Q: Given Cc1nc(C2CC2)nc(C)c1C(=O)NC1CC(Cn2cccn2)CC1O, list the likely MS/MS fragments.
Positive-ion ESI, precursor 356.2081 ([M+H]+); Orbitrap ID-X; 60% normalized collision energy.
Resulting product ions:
M/Z	Relative intensity
67.0176	24
68.0492	6
69.0444	40
79.0540	54
80.0492	13
95.0489	11
106.0649	27
107.0602	9
108.0442	27
132.0681	8
147.0916	100
175.0868	58
